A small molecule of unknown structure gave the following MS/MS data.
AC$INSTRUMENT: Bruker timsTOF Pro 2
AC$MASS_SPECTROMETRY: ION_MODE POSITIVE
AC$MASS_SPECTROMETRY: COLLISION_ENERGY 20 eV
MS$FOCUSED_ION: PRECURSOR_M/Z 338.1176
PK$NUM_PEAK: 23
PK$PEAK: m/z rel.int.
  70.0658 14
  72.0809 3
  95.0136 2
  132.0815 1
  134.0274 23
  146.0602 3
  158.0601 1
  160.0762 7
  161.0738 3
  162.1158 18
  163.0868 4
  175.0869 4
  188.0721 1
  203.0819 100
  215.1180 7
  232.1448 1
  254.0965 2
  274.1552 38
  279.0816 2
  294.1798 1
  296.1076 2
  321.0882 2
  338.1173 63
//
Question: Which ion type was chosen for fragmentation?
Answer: [M+H]+
Question: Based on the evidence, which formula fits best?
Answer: C15H19N3O4S
Question: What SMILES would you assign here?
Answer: N(c1ccc(C2CC(=O)NC(=O)C2)cc1)S(=O)(=O)N1CCCC1
